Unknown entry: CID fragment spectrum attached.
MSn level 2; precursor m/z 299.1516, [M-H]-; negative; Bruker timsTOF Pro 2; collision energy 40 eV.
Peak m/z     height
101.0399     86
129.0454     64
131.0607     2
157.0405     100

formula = C16H20N4O2
smiles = NC(=O)CC1CCCN(C(=O)Cc2n[nH]c3ccccc23)C1
name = 2-{1-[2-(1H-indazol-3-yl)acetyl]piperidin-3-yl}acetamide
